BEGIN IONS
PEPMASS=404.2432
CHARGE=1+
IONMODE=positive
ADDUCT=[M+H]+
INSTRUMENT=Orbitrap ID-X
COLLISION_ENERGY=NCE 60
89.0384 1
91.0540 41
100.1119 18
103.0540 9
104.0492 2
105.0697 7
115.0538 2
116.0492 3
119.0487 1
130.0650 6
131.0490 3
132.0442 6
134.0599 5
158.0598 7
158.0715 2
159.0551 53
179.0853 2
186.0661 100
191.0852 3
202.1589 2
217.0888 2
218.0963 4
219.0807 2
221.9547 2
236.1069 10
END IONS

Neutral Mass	403.2372
Precursor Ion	C24H30N5O+
Fragments	186.0661 C10H8N3O+; 159.0551 C9H7N2O+; 91.0540 C7H7+
Diagnostic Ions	91.0540 = benzyl/tropylium
Formula	C24H29N5O
Rdbe	13
Groups	amide; tertiary amine; benzene ring; piperidine
Smiles	CC1CCN(C(CNC(=O)c2ccccc2Cn2cncn2)c2ccccc2)CC1
